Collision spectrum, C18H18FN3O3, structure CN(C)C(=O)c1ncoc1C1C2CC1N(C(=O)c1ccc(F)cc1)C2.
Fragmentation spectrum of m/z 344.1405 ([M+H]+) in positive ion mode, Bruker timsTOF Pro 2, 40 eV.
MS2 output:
strong (>30%): 123.0250
medium (5-30%): 179.0824 134.0244 95.0297
CCS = 173.5
